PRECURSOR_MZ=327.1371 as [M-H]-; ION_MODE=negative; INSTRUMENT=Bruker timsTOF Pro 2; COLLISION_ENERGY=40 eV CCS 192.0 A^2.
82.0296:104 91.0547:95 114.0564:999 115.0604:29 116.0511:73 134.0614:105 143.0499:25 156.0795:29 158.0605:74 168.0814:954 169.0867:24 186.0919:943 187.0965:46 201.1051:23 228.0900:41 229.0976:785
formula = C18H20N2O4
precursor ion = C18H19N2O4-
groups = carboxylic acid; amide; benzene ring; pyrrolidine
smiles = Cc1ccc(-c2cnc(CCC(=O)N3CCC(C(=O)O)C3)o2)cc1
